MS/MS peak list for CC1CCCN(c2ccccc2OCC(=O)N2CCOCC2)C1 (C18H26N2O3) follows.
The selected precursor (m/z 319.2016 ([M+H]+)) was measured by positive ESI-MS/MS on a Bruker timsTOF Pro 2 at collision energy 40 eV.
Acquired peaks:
high [30-100%]: 190.1233 / 204.1393
mid [5-30%]: 120.0455 / 134.0612 / 136.0767 / 148.0764 / 162.0924 / 319.2030
CCS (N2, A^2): 176.7
